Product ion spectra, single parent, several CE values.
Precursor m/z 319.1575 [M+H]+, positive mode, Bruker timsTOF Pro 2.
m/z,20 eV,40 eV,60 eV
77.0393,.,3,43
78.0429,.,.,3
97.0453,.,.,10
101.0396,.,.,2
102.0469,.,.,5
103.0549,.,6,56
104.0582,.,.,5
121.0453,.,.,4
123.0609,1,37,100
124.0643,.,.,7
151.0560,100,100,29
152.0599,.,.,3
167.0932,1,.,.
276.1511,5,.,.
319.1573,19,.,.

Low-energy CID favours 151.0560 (C9H8FO+), whereas high-energy CID favours 123.0609 (C8H8F+).
Fragment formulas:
151.0560 C9H8FO+, 123.0609 C8H8F+
Formula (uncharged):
C16H19FN4O2
Report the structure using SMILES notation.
Cc1cc(C(=O)N2CCC(c3nnc(N)o3)CC2)cc(C)c1F
Compound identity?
5-[1-(4-fluoro-3,5-dimethylbenzoyl)piperidin-4-yl]-1,3,4-oxadiazol-2-amine
